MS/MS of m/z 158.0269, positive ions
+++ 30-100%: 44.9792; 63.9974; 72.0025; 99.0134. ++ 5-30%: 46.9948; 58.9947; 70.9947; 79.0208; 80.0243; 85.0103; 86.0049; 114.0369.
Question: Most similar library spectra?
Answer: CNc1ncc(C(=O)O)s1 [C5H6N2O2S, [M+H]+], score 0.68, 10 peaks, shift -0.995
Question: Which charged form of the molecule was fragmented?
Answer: [M+H]+
Question: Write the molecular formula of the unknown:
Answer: C6H7NO2S
Question: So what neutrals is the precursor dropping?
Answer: CO2 (carbon dioxide) to 114.0369
Question: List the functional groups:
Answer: carboxylic acid, thiazole
Question: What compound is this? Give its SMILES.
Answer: CCc1ncsc1C(=O)O
Question: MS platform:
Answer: Orbitrap ID-X
Question: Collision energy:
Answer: 60% (normalized)
